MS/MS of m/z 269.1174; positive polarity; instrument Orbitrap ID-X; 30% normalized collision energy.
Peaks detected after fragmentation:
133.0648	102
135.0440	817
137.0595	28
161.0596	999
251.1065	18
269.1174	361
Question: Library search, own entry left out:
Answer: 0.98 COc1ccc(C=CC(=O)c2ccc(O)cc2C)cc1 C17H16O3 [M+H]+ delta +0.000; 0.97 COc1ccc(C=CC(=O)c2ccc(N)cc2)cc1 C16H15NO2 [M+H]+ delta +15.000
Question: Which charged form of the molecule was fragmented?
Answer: [M+H]+
Question: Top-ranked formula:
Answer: C17H16O3
Question: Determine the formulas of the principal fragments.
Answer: 161.0596 C10H9O2+, 135.0440 C8H7O2+, 133.0648 C9H9O+
Question: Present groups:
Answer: ketone, methoxy, benzene ring
Question: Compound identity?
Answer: 4,4'-Dimethoxychalcone
Question: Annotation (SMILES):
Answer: COc1ccc(C=CC(=O)c2ccc(OC)cc2)cc1
